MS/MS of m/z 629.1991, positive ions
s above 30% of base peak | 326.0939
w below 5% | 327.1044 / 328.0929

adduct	[2M+Na]+
formula	C15H17N3O2S
rdbe	9
smiles	c1(CS(=O)(=O)c2ccc3c(c2)CCC3)nc(C2CC2)n[nH]1
instrument	Bruker timsTOF Pro 2
collision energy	60 eV
ccs	254.1
